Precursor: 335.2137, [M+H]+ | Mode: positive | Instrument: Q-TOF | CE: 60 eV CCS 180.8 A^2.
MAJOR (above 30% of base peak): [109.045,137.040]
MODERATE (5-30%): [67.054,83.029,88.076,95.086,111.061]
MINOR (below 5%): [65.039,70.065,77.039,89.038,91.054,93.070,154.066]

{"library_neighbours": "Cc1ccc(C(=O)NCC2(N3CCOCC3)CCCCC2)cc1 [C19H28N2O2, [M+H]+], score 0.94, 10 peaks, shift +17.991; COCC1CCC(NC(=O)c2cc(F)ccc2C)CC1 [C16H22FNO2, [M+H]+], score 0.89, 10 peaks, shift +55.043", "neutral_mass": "334.2057", "formula": "C19H27FN2O2", "fragments": "137.040 C8H6FO+, 111.061 C7H8F+, 109.045 C7H6F+, 95.086 C7H11+, 88.076 C4H10NO+", "diagnostic_ions": "109.045 = fluorobenzyl", "smiles": "Cc1ccc(C(=O)NCC2(N3CCOCC3)CCCCC2)cc1F"}
